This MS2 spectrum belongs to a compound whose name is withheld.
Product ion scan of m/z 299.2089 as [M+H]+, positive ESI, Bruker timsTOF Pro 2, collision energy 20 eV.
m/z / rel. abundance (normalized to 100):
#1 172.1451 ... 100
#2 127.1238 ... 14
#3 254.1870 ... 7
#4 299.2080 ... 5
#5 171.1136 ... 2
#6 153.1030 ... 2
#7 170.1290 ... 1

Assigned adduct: [M+H]+. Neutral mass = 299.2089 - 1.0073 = 298.2016 Da.
The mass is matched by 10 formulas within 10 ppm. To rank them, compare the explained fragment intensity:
C14H26N4O3 +3.8 ppm, 100%
C8H27N8O2P +7.3 ppm, 96%
C12H23FN8 -4.5 ppm, 93%
C9H24F2N8O -8.4 ppm, 92%
C19H26N2O -9.7 ppm, 12%
Taking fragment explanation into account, C14H26N4O3 ranks highest (+3.8 ppm; RDBE 4).
What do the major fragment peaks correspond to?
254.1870 C13H24N3O2+, loss of formamide (or NH3 + CO) (CH3NO)
172.1451 C8H18N3O+, loss of C6H9NO2
127.1238 C7H15N2+, loss of C7H12N2O3
Our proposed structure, CC(C)(C(N)=O)N1CCN(C(=O)NCC2CCCO2)CC1, matches the formula C14H26N4O3.
